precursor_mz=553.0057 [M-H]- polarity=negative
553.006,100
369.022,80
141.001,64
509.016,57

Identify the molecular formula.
C21H13ClF6N2O5S
Which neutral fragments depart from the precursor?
CO2 (carbon dioxide) to 509.016
Canonical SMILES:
O=C(O)c1ccc(S(=O)(=O)N(Cc2ccc(OC(F)(F)F)cc2)c2ncc(C(F)(F)F)cc2Cl)cc1
Which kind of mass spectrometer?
Orbitrap ID-X
Collision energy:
NCE 20%
